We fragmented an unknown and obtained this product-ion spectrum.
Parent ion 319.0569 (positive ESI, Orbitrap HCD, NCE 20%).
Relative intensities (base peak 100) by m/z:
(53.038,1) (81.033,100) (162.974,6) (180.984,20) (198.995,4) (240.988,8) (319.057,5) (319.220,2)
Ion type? [M+H]+
What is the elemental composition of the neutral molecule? C15H14N2O2S2
Resolved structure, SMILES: CSc1nc2sc3c(c2c(=O)n1Cc1ccco1)CCC3
